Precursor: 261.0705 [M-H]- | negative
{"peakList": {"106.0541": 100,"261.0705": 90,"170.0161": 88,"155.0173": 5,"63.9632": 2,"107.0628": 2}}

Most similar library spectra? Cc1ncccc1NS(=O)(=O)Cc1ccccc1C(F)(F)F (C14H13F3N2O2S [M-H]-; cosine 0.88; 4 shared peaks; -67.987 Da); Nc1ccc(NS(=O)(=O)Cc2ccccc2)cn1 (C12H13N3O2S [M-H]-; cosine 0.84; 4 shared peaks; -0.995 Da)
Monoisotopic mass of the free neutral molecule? 262.0776
Possible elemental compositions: C13H14N2O2S (+0.7 ppm), C8H17F2O5P (-1.5 ppm), C10H12F2N2O4 (+4.8 ppm), C7H17Cl2FN4O (+5.5 ppm), C8H14F4N2OS (+5.6 ppm); 32 CHNOPSFCl formulas within 10 ppm
So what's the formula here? C13H14N2O2S
Can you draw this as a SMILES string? Cc1ccncc1NS(=O)(=O)Cc1ccccc1
Instrument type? Bruker timsTOF Pro 2
CE: 20 eV
Collision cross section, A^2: 156.2
